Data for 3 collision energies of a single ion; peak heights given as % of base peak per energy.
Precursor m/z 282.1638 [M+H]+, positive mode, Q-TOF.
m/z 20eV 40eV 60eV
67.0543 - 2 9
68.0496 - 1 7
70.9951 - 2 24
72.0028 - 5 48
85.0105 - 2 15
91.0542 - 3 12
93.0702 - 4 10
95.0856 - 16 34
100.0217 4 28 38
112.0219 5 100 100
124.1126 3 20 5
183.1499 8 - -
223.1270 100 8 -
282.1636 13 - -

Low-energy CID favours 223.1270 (C12H19N2S+), whereas high-energy CID favours 112.0219 (C5H6NS+).
Formula	C14H23N3OS
Smiles	Cc1csc(CNC(CC(N)=O)C2CCCCC2)n1
Name	3-cyclohexyl-3-{[(4-methyl-1,3-thiazol-2-yl)methyl]amino}propanamide
